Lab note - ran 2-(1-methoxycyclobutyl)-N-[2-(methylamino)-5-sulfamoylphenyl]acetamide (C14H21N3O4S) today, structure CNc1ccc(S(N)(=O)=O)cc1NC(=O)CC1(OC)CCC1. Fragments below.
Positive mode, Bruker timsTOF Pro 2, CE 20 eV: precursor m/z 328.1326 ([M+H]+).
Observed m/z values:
173.1080 14 C11H13N2+
185.0390 17 C7H9N2O2S+
215.1187 39 C13H15N2O+
231.1135 14 C13H15N2O2+
247.1449 100 C14H19N2O2+
263.1399 42
279.0803 18 C13H15N2O3S+
311.1071 34 C14H19N2O4S+
